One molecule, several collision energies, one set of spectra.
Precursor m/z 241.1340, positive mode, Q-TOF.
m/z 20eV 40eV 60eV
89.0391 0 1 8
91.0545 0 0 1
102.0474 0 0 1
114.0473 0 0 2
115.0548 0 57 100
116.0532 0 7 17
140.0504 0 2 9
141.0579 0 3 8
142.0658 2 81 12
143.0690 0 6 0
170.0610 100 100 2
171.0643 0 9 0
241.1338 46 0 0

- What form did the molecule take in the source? [M+H]+
- MolecularFormula: C15H16N2O
- SMILES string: Cc1ccc2cccc(C(=O)N3CCCC3)c2n1
